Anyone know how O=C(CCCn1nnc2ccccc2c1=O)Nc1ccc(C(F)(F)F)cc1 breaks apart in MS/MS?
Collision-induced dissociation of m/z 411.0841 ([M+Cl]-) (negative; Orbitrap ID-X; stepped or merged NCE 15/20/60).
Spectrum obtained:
90.034 / 24, 118.029 / 30 C7H4NO-, 146.035 / 100, 206.972 / 13, 375.106 / 70 C18H14F3N4O2-
